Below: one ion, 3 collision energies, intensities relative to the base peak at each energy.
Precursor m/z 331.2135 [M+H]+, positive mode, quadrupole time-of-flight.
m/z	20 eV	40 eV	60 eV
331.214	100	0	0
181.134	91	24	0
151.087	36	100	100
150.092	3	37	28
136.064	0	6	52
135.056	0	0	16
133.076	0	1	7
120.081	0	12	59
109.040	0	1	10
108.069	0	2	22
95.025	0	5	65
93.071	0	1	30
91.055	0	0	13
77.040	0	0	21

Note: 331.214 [C18H27N4O2+] is the top peak at low CE, replaced by 151.087 [C8H11N2O+] once the energy is high.
Peak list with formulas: 181.134 C10H17N2O+, 151.087 C8H11N2O+, 150.092 C9H12NO+, 136.064 C7H8N2O+, 135.056 C7H7N2O+, 120.081 C8H10N+, 108.069 C6H8N2+, 95.025 C4H3N2O+
Anyone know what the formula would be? C18H26N4O2
Candidate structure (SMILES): COc1c(C)cnc(CN(C)C(=O)c2c[nH]nc2C(C)(C)C)c1C
